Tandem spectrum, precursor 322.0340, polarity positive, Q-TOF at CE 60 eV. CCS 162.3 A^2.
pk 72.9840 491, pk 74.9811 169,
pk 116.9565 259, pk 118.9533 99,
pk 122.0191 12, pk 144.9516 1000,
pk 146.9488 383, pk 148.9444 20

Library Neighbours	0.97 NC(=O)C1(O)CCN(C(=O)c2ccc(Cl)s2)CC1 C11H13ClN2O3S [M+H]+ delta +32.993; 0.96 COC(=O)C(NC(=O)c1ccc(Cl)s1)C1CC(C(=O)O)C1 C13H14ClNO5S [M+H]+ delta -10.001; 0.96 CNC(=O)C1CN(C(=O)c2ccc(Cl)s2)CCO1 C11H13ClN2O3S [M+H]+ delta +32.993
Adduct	[M+H]+
Neutral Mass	321.0260
Formula	C12H16ClNO3S2
Fragments	144.9516 C5H2ClOS+; 116.9565 C4H2ClS+
Smiles	N(C(=O)c1ccc(Cl)s1)(C(C)CS(C)(=O)=O)C1CC1
Name	5-chloro-N-cyclopropyl-N-(1-methanesulfonylpropan-2-yl)thiophene-2-carboxamide
